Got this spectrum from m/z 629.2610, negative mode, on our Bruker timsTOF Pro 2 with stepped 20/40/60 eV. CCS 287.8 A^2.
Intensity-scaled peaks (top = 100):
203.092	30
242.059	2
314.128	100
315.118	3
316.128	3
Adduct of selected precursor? [2M-H]-. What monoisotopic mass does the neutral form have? 315.1331. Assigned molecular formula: C15H17N5O3. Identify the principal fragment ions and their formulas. 314.128 C15H16N5O3-.
